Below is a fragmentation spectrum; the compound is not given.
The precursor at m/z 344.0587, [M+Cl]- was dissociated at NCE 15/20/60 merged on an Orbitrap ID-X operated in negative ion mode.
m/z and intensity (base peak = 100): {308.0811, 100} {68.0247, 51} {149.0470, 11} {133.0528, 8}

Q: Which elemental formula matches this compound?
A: C12H15N5O3S
Q: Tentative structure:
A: CC(=O)Nc1ccc(S(=O)(=O)NCCn2cncn2)cc1
